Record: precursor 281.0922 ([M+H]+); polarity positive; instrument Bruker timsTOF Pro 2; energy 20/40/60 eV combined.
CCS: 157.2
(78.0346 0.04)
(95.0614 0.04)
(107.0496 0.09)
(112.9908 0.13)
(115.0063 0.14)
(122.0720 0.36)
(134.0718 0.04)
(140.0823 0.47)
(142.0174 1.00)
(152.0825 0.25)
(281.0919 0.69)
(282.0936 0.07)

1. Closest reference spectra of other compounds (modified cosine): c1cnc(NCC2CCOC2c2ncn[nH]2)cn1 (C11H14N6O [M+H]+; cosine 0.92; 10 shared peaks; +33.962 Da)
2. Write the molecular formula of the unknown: C11H13ClN6O
3. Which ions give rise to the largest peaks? 152.0825 C7H10N3O+; 142.0174 C5H5ClN3+; 140.0823 C6H10N3O+; 134.0718 C7H8N3+; 122.0720 C6H8N3+; 115.0063 C4H4ClN2+; 112.9908 C4H2ClN2+; 78.0346 C5H4N+
4. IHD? 8
5. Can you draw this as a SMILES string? Clc1cnc(NCC2CCOC2c2ncn[nH]2)nc1
